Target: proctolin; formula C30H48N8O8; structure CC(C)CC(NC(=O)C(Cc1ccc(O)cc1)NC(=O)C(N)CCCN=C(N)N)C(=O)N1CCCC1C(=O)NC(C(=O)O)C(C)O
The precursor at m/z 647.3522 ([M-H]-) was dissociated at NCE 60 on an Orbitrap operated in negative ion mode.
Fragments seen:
mz,intensity,formula
74.0241,19,C2H4NO2-
114.0554,21,C5H8NO2-
119.0495,49,
127.0869,30,
130.0978,38,
171.0766,100,
172.1193,18,
187.1188,23,
